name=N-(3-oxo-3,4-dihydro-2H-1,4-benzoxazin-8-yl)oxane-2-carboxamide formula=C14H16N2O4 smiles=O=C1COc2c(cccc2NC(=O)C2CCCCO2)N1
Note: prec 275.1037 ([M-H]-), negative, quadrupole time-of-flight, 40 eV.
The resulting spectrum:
Peak,MZ,norm. int.,assignment
1,133.0398,0.637,C7H5N2O-
2,135.0559,1.000,C7H7N2O-
3,145.0405,0.079,C8H5N2O-
4,147.0335,0.055,C8H5NO2-
5,163.0512,0.124,C8H7N2O2-
6,175.0152,0.079,C8H3N2O3-
7,245.0922,0.047,C13H13N2O3-
8,247.1092,0.139,C13H15N2O3-
